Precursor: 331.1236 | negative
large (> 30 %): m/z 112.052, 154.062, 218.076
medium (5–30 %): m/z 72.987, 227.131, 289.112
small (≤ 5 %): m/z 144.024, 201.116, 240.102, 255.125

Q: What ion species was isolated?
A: [M-H]-
Q: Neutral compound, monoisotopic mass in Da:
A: 332.1307
Q: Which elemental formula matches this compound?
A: C16H20N4O2S
Q: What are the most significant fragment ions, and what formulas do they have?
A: 289.112 C14H17N4OS-; 218.076 C11H12N3S-
Q: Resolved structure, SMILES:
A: CC(=O)NC(C)C(=O)Nc1nnc(C(C)(C)c2ccccc2)s1
Q: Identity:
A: 2-acetamido-N-[5-(2-phenylpropan-2-yl)-1,3,4-thiadiazol-2-yl]propanamide
Q: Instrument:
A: Bruker timsTOF Pro 2
Q: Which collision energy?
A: 40 eV
Q: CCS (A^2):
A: 188.5
